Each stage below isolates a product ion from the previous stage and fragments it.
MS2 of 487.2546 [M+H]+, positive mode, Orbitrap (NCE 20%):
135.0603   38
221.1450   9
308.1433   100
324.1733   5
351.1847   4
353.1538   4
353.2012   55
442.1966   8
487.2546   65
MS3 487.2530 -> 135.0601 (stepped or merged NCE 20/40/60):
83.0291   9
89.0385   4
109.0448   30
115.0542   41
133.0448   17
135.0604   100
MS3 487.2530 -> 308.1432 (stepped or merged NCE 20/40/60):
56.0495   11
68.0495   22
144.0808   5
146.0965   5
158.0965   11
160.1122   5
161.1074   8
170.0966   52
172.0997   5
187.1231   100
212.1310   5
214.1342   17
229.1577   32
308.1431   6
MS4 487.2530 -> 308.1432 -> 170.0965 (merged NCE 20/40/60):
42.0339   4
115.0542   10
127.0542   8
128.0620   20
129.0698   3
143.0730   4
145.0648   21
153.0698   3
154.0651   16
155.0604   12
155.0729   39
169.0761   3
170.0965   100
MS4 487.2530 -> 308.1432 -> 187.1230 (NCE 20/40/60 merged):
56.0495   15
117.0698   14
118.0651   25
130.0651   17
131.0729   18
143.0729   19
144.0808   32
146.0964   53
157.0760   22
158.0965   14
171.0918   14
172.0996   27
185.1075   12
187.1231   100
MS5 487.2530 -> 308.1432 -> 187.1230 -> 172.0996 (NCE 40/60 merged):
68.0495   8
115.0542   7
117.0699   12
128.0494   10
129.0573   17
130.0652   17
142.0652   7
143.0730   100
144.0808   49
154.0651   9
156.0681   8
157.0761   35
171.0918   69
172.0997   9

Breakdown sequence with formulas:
C26H36FN4O2S+ -(C17H28N4O2S)-> C9H8F+
Which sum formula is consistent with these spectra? C26H35FN4O2S
Structural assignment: CN(C)C1CN(C2CCc3cccc(F)c32)CC1c1ccc(N2CCN(S(C)(=O)=O)CC2)cc1
